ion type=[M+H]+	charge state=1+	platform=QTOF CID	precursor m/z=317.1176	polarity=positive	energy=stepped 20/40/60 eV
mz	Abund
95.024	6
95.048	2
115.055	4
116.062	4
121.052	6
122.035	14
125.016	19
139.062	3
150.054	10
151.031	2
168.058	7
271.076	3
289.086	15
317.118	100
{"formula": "C16H17ClN4O", "smiles": "C(=O)(NCC1(c2ccc(Cl)cc2)CCC1)c1cncnc1N", "name": "4-amino-N-{[1-(4-chlorophenyl)cyclobutyl]methyl}pyrimidine-5-carboxamide"}
